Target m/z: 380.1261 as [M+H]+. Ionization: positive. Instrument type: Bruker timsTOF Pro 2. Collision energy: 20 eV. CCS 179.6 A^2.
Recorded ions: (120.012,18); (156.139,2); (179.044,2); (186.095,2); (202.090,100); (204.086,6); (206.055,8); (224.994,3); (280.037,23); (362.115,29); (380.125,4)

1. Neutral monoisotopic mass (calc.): 379.1177
2. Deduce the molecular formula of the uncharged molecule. C15H20F3N3O3S
3. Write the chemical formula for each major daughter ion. 362.115 C15H19F3N3O2S+, 280.037 C9H9F3N3O2S+, 120.012 C3H6NO2S+
4. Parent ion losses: H2O (water) to 362.115
5. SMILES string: S(=O)(CC(=O)N(C)C1CCCCC1)Cc1nc(O)cc(C(F)(F)F)n1
